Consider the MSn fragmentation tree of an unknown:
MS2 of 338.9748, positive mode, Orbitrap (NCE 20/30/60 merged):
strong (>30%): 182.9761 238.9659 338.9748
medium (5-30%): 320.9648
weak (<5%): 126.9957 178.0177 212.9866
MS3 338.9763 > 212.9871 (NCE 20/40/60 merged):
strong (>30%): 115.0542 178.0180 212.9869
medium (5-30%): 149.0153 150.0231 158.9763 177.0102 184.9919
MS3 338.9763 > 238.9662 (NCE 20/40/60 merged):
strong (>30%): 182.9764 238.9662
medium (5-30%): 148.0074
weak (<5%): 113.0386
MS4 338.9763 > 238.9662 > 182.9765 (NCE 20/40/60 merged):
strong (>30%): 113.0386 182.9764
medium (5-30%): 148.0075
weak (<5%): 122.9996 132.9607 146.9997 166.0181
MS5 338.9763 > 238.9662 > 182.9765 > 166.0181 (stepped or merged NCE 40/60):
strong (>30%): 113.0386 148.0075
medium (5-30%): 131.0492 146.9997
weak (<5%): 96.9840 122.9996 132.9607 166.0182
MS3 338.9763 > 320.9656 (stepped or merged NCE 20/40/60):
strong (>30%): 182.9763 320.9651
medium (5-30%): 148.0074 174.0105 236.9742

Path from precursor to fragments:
C14H9Cl2N2O2S+ -(C4H2N2OS)-> C10H7Cl2O+
C14H9Cl2N2O2S+ -(C3H4N2S)-> C11H5Cl2O2+ -(C2O2)-> C9H5Cl2+
C14H9Cl2N2O2S+ -(H2O)-> C14H7Cl2N2OS+
1. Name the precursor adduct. [M+H]+
2. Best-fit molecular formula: C14H8Cl2N2O2S
3. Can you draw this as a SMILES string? O=C(Nc1nccs1)c1ccc(-c2ccc(Cl)cc2Cl)o1
